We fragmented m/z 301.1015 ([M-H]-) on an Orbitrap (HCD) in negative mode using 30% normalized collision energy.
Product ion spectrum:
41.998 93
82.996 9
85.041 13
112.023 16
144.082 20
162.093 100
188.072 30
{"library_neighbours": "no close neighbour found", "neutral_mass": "302.1089", "formula": "C16H18N2O2S", "diagnostic_ions": "41.998 = cyanate", "groups": "alcohol, urea, benzene ring, thiophene", "smiles": "O=C(NCc1cccs1)NCC1(O)CCc2ccccc21"}
